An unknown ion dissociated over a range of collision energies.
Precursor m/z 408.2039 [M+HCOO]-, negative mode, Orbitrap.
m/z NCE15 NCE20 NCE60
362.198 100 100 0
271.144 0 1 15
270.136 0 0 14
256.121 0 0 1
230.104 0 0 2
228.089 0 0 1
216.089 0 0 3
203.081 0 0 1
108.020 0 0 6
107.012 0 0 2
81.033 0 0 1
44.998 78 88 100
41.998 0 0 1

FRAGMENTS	362.198 C21H24N5O-; 270.136 C14H16N5O-
FORMULA	C21H25N5O
NAME	N-(1-benzyl-1H-pyrazol-4-yl)-3-cyclohexyl-1-methyl-1H-pyrazole-4-carboxamide
SMILES	Cn1cc(C(=O)Nc2cnn(Cc3ccccc3)c2)c(C2CCCCC2)n1
